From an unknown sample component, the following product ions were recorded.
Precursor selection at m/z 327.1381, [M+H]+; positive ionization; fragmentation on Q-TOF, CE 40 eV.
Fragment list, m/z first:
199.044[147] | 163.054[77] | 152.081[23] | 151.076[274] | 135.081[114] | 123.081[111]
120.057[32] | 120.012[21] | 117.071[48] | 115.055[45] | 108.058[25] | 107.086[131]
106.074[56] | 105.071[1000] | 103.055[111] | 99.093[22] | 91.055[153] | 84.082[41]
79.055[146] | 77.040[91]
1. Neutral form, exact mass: 326.1300
2. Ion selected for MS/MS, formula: C15H23N2O4S+
3. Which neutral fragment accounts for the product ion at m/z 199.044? C6H12N2O
4. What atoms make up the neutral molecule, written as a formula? C15H22N2O4S
5. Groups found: lactam; methoxy; sulfonamide; benzene ring
6. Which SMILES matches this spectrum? COc1cc(C)cc(C)c1S(=O)(=O)N1CCCNC(=O)C1C
